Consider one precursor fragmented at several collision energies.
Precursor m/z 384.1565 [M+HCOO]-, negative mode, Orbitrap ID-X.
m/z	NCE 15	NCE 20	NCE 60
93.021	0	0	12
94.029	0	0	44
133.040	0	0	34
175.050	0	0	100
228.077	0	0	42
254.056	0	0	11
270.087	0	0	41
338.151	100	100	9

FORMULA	C19H21N3O3
SMILES	c1(OC2CCCC2)cc(C(=O)Nc2cccc(NC(C)=O)c2)ccn1
